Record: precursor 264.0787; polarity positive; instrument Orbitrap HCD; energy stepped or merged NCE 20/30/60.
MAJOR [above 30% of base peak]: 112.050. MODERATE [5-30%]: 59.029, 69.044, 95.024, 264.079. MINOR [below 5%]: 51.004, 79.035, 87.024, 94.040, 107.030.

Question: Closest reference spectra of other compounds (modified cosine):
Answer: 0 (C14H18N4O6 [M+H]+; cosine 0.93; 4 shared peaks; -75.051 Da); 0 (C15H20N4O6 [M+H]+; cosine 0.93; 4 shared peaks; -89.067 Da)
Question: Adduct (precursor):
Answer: [M+H]+
Question: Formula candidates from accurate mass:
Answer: C7H13F4N3OS (-0.5 ppm), C13H14NO3P (+1.1 ppm), C9H11F2N3O4 (-1.3 ppm); 14 CHNOPSFCl formulas within 5 ppm
Question: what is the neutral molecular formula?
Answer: C9H11F2N3O4
Question: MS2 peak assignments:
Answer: 112.050 C4H6N3O+, 95.024 C4H3N2O+, 59.029 C3H4F+
Question: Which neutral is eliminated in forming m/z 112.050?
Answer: C5H6F2O3
Question: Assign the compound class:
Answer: Pyrimidine nucleosides / Pyrimidine 2-deoxyribonucleosides
Question: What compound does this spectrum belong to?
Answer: gemcitabine
Question: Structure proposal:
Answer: Nc1ccn(C2OC(CO)C(O)C2(F)F)c(=O)n1
Question: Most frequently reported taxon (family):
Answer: Trichocomaceae
